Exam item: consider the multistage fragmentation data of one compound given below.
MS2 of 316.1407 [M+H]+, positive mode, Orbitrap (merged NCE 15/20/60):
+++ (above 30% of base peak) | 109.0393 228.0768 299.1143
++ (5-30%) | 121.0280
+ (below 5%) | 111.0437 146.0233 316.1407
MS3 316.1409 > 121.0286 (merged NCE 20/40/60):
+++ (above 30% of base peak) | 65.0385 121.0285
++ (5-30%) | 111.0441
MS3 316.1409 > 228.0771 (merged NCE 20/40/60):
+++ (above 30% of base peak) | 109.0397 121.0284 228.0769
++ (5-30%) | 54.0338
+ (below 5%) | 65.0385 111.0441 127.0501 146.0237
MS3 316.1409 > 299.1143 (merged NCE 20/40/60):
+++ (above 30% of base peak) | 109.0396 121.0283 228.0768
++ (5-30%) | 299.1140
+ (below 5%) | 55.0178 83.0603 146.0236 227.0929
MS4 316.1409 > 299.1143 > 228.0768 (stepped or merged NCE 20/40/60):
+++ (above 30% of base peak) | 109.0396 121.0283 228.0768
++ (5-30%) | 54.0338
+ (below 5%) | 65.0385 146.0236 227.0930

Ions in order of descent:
C15H18N5O3+ -(C3H8N2O)-> C12H10N3O2+
C15H18N5O3+ -(H3N)-> C15H15N4O3+ -(C3H5NO)-> C12H10N3O2+
Give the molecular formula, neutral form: C15H17N5O3. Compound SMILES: Cn1nccc1C(=O)Nc1ccc(C(=O)NCCC(N)=O)cc1. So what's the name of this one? N-{4-[(2-carbamoylethyl)carbamoyl]phenyl}-1-methyl-1H-pyrazole-5-carboxamide.
